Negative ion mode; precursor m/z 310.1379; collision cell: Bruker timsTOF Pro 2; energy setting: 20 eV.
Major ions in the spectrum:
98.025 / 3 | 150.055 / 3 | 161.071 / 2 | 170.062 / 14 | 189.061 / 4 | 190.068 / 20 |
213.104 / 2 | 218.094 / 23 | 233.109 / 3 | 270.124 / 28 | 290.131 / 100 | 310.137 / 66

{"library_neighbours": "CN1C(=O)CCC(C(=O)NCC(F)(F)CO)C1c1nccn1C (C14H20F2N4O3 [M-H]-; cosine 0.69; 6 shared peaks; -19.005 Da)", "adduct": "[M-H]-", "candidate_formulas": "C10H25N5O2S2 (+0.7 ppm), C15H19F2N3O2 (+2.1 ppm), C18H18FN3O (+5.7 ppm), C10H19F6N3O (+6.3 ppm); 27 CHNOPSFCl formulas within 10 ppm", "formula": "C15H19F2N3O2", "fragments": "290.131 C15H17FN3O2-; 270.124 C15H16N3O2-; 218.094 C11H12N3O2-", "rdbe": "7", "smiles": "CN1C(=O)CC(C(=O)NCCC(C)(F)F)C1c1cccnc1"}
